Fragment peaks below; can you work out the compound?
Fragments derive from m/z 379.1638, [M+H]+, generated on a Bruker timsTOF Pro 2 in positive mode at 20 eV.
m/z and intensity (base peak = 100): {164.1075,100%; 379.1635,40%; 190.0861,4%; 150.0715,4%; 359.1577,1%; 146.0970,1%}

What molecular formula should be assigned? C20H21F3N2O2
Predicted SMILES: O=C(NCCc1ccccc1C(F)(F)F)N1CCOC(c2ccccc2)C1
